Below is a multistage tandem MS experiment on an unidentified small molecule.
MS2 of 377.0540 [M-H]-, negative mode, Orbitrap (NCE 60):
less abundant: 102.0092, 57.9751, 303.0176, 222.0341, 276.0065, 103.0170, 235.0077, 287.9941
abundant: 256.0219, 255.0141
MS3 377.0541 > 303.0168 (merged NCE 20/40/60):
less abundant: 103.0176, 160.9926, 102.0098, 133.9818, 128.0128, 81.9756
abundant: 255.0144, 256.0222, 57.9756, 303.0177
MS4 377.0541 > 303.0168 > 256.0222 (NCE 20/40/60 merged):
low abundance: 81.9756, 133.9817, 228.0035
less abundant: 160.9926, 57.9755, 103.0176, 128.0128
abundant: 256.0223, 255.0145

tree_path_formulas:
C16H14FN4O2S2- -(C3H6O2)-> C13H8FN4S2- -(CH3S)-> C12H5FN4S-
1. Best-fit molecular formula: C16H15FN4O2S2
2. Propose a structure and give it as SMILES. CCOC(=O)c1sc2nc(SC)nc(Nc3ccc(F)cc3)c2c1N
3. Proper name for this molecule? ethyl 5-amino-4-(4-fluoroanilino)-2-(methylsulfanyl)thieno[2,3-d]pyrimidine-6-carboxylate
